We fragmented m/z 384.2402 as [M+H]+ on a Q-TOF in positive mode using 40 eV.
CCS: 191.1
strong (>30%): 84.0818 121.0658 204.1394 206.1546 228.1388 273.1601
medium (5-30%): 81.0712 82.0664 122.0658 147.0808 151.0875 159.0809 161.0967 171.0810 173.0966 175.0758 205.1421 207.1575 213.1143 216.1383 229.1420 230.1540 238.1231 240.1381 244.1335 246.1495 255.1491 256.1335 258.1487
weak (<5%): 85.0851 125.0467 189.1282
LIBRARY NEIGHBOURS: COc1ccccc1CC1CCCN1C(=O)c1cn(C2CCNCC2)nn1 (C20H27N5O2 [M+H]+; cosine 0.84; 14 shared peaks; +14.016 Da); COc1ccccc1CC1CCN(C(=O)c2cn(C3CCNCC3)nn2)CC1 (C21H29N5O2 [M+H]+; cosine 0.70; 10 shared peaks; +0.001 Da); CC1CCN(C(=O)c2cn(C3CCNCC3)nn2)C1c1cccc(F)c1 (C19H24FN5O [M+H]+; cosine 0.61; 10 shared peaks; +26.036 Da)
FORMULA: C21H29N5O2
SMILES: COc1ccc(CC2CCCCN2C(=O)c2cn(C3CCNCC3)nn2)cc1
